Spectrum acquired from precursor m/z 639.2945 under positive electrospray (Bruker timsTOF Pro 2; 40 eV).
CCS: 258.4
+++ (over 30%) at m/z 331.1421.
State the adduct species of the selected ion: [2M+Na]+. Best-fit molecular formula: C19H20N2O2.
